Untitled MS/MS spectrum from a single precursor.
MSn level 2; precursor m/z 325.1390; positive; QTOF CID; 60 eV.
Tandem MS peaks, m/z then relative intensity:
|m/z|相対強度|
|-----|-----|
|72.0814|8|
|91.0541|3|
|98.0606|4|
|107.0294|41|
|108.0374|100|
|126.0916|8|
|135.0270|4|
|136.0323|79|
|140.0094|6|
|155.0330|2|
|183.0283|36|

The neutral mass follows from [M+H]+ as 325.1390 - 1.0073 = 324.1317 Da.
Elemental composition C16H21FN2O2S (+2.9 ppm, RDBE 7), picked from 51 formulas within 10 ppm.
Can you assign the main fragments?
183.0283 C9H8FOS+, loss of C7H14N2O
140.0094 C7H5FS+, loss of C9H17N2O2
136.0323 C8H5FO+, loss of C8H17N2OS
126.0916 C7H12NO+, loss of C9H10FNOS
108.0374 C7H5F+, loss of C9H17N2O2S
107.0294 C7H4F+, loss of C9H18N2O2S
72.0814 C4H10N+, loss of C12H12FNO2S
Assign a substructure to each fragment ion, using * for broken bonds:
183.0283 *C(=O)c1ccc(F)c(CSC)c1
140.0094 *SCc1cc(*)ccc1F
136.0323 *Cc1cc(C(*)=O)ccc1F
126.0916 *CCC(=O)N1CCCC1
Solution: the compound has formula C16H21FN2O2S and SMILES CSCc1cc(C(=O)NCCC(=O)N2CCCC2)ccc1F.
